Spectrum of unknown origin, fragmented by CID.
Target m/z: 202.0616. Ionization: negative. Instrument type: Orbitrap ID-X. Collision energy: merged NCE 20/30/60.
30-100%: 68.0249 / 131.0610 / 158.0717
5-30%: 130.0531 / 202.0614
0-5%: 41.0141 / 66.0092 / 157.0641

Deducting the [M-H]- adduct from the precursor gives 202.0616 + 1.0073 = 203.0689 Da.
Considering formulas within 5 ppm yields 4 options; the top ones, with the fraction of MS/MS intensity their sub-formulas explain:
C5H10ClN7 +1.3 ppm, 30%
C10H9N3O2 -3.0 ppm, 100%
C5H9F4N3O +3.5 ppm, 1%
With C10H9N3O2, the peak at m/z 158.0717 becomes C9H8N3-; with C5H10ClN7 it stays unassigned.
Consensus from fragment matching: C10H9N3O2 (-3.0 ppm error, RDBE 8).
Fragments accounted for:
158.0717 C9H8N3-, loss of carbon dioxide (CO2)
157.0641 C9H7N3-, loss of CHO2
68.0249 C2H2N3-, loss of C8H6O2
Fragmentation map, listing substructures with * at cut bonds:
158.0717 *c1ccc(-n2cncn2)cc1C
157.0641 *c1ccc(-n2cncn2)cc1C
68.0249 *n1cncn1
Structure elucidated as Cc1cc(-n2cncn2)ccc1C(=O)O; its formula is C10H9N3O2.
